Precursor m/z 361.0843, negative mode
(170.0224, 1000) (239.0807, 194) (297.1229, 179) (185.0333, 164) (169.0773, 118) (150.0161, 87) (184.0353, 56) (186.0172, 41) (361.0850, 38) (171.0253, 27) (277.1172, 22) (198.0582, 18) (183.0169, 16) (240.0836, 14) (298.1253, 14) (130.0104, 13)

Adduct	[M-H]-
Formula	C15H17F3N2O3S
Rdbe	7
Smiles	c1(C(F)(F)F)ccc(S(=O)(=O)NC2(CC)CCOCC2)cc1C#N
Instrument	Bruker timsTOF Pro 2
Collision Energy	40 eV
Ccs	170.0
